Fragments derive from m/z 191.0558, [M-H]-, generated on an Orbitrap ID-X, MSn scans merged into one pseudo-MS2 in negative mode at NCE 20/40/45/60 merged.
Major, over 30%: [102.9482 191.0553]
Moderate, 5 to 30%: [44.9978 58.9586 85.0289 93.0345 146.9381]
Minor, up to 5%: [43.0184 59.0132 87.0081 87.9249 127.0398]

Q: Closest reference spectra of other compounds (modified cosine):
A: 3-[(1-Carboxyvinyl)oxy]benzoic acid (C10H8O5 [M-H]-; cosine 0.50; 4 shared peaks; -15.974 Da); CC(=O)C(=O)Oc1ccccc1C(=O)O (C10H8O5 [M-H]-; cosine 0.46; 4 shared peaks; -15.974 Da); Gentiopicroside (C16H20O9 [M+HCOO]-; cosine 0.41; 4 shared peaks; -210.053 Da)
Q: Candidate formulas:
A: C7H12O6 (-1.6 ppm), C6H7F3N4 (+4.1 ppm)
Q: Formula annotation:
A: C7H12O6
Q: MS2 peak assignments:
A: 93.0345 C6H5O-; 87.0081 C3H3O3-; 85.0289 C4H5O2-; 59.0132 C2H3O2-; 44.9978 CHO2-
Q: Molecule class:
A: Alcohols and polyols
Q: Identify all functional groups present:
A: carboxylic acid, alcohol
Q: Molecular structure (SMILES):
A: O=C(O)C1(O)CC(O)C(O)C(O)C1
Q: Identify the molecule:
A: quinic acid
Q: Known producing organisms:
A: Vicia faba, Vaccinium macrocarpon, Punica granatum and 9 more
